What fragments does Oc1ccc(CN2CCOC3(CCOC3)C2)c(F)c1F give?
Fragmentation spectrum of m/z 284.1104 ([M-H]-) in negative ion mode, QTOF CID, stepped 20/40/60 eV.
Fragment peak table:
+++ [> 30 %] | 284.108, 144.026
++ [5–30 %] | 264.105, 218.065
Collision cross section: 166.0
